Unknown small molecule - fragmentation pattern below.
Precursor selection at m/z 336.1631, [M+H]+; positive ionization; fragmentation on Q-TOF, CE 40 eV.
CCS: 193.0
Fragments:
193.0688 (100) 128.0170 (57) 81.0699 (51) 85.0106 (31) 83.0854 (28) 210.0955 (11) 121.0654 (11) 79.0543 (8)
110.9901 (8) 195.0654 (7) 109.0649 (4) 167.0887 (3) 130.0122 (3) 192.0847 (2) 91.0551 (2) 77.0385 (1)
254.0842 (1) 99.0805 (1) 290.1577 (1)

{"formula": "C18H25NO3S", "smiles": "OC(=O)C1CCC(NC(=O)c2csc(C3CCCCC3)c2)CC1"}
